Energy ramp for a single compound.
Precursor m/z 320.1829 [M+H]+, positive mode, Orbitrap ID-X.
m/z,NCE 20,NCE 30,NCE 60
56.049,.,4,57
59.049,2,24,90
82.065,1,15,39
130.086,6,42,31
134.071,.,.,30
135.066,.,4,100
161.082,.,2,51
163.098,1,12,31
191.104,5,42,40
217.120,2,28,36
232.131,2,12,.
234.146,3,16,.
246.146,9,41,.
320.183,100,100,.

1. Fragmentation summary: 246.146 C11H16N7+; 234.146 C10H16N7+; 232.131 C10H14N7+; 217.120 C10H13N6+; 191.104 C8H11N6+; 130.086 C6H12NO2+; 82.065 C5H8N+; 59.049 C3H7O+
2. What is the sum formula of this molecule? C14H21N7O2
3. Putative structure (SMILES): CCOCC(=O)N1CCN(c2ncnc3c2nnn3CC)CC1
